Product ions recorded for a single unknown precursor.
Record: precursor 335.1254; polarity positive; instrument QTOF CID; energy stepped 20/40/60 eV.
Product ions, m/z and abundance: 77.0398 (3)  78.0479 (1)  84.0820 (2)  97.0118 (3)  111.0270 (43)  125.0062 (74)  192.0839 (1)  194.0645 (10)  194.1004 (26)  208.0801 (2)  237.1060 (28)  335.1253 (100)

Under [M+H]+, neutral M equals 335.1254 - 1.0073 = 334.1181 Da.
Formula: C17H22N2OS2, +2.3 ppm, RDBE 8 (one of 75 candidates at 10 ppm).
Assigned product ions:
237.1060 C12H17N2OS+, loss of C5H6S
194.1004 C11H16NS+, loss of C6H7NOS
194.0645 C10H12NOS+, loss of C7H11NS
125.0062 C6H5OS+, loss of C11H18N2S
111.0270 C6H7S+, loss of C11H16N2OS
Which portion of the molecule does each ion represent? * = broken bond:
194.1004 *C1CCN(CCc2cccs2)CC1
125.0062 *C(=O)c1ccc(C)s1
111.0270 *CCc1cccs1
Record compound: 5-methyl-N-{1-[2-(thiophen-2-yl)ethyl]piperidin-4-yl}thiophene-2-carboxamide [C17H22N2OS2] Cc1ccc(C(=O)NC2CCN(CCc3cccs3)CC2)s1
